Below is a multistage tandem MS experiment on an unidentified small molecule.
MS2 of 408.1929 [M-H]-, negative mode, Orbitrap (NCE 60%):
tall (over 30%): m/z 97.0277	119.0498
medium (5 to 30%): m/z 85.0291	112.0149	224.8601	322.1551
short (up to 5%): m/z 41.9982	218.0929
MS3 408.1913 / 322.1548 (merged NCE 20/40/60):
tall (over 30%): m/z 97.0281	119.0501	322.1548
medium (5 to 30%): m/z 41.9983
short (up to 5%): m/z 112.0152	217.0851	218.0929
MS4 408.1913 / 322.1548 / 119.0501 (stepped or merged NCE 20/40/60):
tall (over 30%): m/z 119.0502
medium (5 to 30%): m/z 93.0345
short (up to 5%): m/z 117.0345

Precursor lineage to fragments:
C23H26N3O4-, minus C4H6O2 gives C19H20N3O2-, minus C11H13N3O gives C8H7O-
{"formula": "C23H27N3O4", "smiles": "Cc1ccc(Cn2nc(CCCc3ccc(OC(C)(C)C(=O)O)cc3)[nH]c2=O)cc1"}
